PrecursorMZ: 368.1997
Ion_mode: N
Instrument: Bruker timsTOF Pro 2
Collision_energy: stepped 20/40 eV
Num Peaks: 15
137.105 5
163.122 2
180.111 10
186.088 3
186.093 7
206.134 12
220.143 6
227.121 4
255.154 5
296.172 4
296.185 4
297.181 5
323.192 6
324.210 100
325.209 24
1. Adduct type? [M-H]-
2. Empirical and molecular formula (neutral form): C21H27N3O3
3. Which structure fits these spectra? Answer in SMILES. CCn1cc(C(=O)N2CCC(C(=O)O)(c3ccccc3)CC2)c(C(C)C)n1
4. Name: 1-[1-ethyl-3-(propan-2-yl)-1H-pyrazole-4-carbonyl]-4-phenylpiperidine-4-carboxylic acid
